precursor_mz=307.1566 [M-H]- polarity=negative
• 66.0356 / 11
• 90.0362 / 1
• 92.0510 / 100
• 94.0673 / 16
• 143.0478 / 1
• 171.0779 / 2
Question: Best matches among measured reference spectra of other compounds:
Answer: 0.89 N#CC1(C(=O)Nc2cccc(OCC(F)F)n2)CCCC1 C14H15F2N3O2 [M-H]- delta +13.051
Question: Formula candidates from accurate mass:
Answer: C18H20N4O (+0.5 ppm), C10H24N6O3S (+2.7 ppm), C11H25N4O4P (+8.2 ppm); 24 CHNOPSFCl formulas within 10 ppm
Question: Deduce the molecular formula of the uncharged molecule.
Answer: C18H20N4O
Question: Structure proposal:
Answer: Cc1ccccc1-c1cc(NC(=O)C2(C#N)CCCC2)n(C)n1
Question: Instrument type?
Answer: Bruker timsTOF Pro 2
Question: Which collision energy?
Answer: 60 eV
Question: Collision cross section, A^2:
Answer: 183.1
